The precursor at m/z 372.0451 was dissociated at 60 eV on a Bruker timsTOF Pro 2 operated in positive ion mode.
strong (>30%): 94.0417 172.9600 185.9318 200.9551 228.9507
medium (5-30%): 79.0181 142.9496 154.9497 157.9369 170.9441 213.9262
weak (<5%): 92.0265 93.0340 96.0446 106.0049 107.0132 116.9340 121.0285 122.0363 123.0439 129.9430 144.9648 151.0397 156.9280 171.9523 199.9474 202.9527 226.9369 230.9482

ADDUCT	[M+H]+
FORMULA	C15H18BrNO5
SMILES	CCOc1c(Br)cc(C(=O)N2CCC(C(=O)O)C2)cc1OC
